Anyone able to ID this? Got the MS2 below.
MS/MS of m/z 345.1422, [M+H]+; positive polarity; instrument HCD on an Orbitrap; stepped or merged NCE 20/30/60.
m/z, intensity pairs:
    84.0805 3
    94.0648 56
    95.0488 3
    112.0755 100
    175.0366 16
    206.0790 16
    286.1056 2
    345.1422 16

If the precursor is [M+H]+, then M = 345.1422 - 1.0073 = 344.1349 Da.
We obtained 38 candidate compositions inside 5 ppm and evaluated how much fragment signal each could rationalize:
C16H19F3N2O3 +0.4 ppm, 100%
C14H16N8O3 +1.1 ppm, 100%
C9H19F3N8OS -1.6 ppm, 100%
C14H24N4O2S2 +2.5 ppm, 100%
C9H16F4N8O2 +4.9 ppm, 100%
Coverage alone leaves C16H19F3N2O3 and C14H16N8O3 tied. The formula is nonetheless C16H19F3N2O3 (+0.4 ppm, RDBE 7).
Reading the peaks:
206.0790 C9H11F3NO+, loss of C7H9NO2
175.0366 C8H6F3O+, loss of C8H14N2O2
112.0755 C6H10NO+, loss of C10H10F3NO2
94.0648 C6H8N+, loss of C10H12F3NO3
The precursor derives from rac-(3aR,5R,6aR)-N-methyl-N-{[4-(trifluoromethoxy)phenyl]methyl}-hexahydro-2H-furo[3,2-b]pyrrole-5-carboxamide (C16H19F3N2O3), SMILES CN(Cc1ccc(OC(F)(F)F)cc1)C(=O)C1CC2OCCC2N1.
